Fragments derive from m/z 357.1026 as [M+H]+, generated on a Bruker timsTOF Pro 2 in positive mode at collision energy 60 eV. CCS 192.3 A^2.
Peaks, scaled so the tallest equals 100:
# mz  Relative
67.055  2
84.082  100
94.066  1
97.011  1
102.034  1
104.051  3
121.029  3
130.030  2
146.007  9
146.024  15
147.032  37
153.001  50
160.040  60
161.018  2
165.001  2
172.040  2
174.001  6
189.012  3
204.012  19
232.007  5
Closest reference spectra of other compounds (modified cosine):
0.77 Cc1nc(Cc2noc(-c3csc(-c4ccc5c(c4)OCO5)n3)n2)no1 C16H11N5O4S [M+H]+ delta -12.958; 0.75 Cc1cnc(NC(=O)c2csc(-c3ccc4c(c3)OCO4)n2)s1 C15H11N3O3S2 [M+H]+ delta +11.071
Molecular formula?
C17H16N4O3S
Major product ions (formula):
204.012 C10H6NO2S+, 174.001 C9H4NOS+, 146.007 C8H4NS+, 84.082 C5H10N+
Exam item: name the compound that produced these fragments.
1-{5-[2-(1,3-dioxaindan-5-yl)-1,3-thiazol-4-yl]-1,2,4-oxadiazol-3-yl}cyclopentan-1-amine
Connectivity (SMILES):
NC1(c2noc(-c3csc(-c4ccc5c(c4)OCO5)n3)n2)CCCC1
